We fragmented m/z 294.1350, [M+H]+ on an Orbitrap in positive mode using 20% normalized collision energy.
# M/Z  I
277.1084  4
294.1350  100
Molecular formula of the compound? C16H15N5O. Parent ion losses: H3N (ammonia) to 277.1084. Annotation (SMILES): Cc1ccc2ncnc(N3Cc4nc(C)[nH]c(=O)c4C3)c2c1.
